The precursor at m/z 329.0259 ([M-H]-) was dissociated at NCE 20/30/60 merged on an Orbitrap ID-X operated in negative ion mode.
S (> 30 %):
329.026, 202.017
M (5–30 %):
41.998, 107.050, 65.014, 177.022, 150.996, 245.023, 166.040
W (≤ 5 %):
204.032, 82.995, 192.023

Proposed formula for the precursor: C15H10ClN4OS-
Assign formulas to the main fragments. 245.023 C11H6ClN4O-, 202.017 C10H5ClN3-, 177.022 C9H6ClN2-, 65.014 C3HN2-, 41.998 CNO-
Which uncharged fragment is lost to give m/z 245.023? C4H4S
Which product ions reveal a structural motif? 41.998 = cyanate
Which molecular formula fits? C15H11ClN4OS
Determine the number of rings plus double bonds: 12
Which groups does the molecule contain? amide, benzene ring, thiophene, pyrazole, aryl chloride
Annotated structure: O=C(NN=Cc1cn[nH]c1-c1ccc(Cl)cc1)c1cccs1
